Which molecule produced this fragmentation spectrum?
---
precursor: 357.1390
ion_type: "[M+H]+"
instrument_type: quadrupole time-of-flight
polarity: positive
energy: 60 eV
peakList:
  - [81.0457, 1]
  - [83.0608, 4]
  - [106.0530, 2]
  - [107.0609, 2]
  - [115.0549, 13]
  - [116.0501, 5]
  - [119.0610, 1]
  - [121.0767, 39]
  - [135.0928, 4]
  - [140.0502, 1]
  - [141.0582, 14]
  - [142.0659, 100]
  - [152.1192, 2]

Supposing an [M+H]+ ion, M works out to 357.1390 - 1.0073 = 356.1317 Da.
84 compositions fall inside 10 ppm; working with C18H20N4O2S (+2.9 ppm; RDBE 11).
Fragment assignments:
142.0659 C10H8N+, loss of C8H13N3O2S
141.0582 C10H7N+, loss of C8H14N3O2S
135.0928 C8H11N2+, loss of C10H10N2O2S
121.0767 C7H9N2+, loss of C11H12N2O2S
116.0501 C8H6N+, loss of C10H15N3O2S
83.0608 C4H7N2+, loss of C14H14N2O2S
Pieces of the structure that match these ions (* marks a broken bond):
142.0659 *Cc1cccc2cccnc12
141.0582 *Cc1cccc2cccnc12
135.0928 *CC1CCn2ccnc2C1
121.0767 *C1CCn2ccnc2C1
Identified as O=S(=O)(Cc1cccc2cccnc12)NCC1CCn2ccnc2C1 (molecular formula C18H20N4O2S).
